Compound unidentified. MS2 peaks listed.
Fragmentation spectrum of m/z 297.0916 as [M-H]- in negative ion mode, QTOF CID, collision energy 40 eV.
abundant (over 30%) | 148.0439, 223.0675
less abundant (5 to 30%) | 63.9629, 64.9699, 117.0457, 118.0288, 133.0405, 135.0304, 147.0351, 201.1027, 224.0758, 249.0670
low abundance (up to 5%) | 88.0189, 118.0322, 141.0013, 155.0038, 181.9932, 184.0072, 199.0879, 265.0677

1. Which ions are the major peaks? 224.0758 C11H14NO2S-, 223.0675 C11H13NO2S-, 148.0439 C5H10NO2S-, 118.0288 C7H4NO-, 63.9629 O2S-
2. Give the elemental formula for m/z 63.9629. O2S-
3. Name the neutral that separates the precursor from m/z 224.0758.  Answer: C2H3NO2
4. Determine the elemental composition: C13H18N2O4S
5. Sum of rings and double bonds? 6
6. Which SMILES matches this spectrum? CONC(=O)c1cccc(S(=O)(=O)NC2CCCC2)c1
